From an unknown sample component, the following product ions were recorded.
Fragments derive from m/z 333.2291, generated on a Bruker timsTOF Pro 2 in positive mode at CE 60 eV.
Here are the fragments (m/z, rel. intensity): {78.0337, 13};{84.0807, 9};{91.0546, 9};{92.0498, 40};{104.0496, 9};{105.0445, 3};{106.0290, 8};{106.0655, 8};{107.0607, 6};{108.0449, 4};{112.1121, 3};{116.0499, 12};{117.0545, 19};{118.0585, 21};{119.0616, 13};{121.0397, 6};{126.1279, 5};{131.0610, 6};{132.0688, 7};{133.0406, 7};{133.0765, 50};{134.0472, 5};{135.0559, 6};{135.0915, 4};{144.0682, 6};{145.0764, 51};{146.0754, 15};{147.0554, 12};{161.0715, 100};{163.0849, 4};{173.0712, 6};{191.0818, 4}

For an [M+H]+ ion, the uncharged species has mass 333.2291 - 1.0073 = 332.2218 Da.
Candidates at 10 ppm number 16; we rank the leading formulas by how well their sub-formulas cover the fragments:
C18H28N4O2 +1.8 ppm, 92%
C14H24N10 +9.9 ppm, 60%
C13H29ClN8 +4.4 ppm, 36%
C13H26F2N8 -9.1 ppm, 30%
Assigning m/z 133.0406 as C7H5N2O+ works for C18H28N4O2; the same peak has no subformula in C14H24N10.
Given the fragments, C18H28N4O2 is the most plausible formula (+1.8 ppm; RDBE 7).
Interpreting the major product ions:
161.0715 C9H9N2O+, loss of C9H20N2O
147.0554 C8H7N2O+, loss of C10H22N2O
145.0764 C9H9N2+, loss of C9H20N2O2
133.0765 C8H9N2+, loss of C10H20N2O2
119.0616 C7H7N2+, loss of C11H22N2O2
116.0499 C8H6N+, loss of C10H23N3O2
92.0498 C6H6N+, loss of C12H23N3O2
84.0807 C5H10N+, loss of C13H19N3O2
78.0337 C5H4N+, loss of C13H25N3O2
The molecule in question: 2-(morpholin-4-yl)-N-[2-(pyrrolidin-1-yl)butyl]pyridine-3-carboxamide (C18H28N4O2), SMILES CCC(CNC(=O)c1cccnc1N1CCOCC1)N1CCCC1.
